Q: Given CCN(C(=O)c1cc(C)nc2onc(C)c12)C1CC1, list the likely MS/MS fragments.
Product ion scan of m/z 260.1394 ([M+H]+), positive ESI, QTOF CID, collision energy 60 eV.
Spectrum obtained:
```
105.045  100%
119.061  86%
79.043  69%
78.035  64%
117.045  58%
92.050  57%
77.039  56%
104.050  52%
118.053  48%
135.056  47%
120.069  46%
117.058  46%
90.034  43%
116.050  42%
147.057  41%
80.050  39%
93.058  38%
143.061  33%
161.071  33%
118.066  30%
```
Ion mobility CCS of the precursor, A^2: 157.9
